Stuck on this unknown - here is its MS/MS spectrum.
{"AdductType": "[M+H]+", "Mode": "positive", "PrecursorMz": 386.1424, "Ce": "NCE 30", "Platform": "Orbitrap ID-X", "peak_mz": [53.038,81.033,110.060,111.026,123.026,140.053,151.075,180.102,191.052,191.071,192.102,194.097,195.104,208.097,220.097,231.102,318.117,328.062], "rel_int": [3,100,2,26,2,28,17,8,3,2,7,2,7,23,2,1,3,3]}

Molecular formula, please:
C21H23NO4S
Structure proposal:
COc1ccc(CC(=O)N(CCc2cccs2)Cc2ccco2)cc1OC
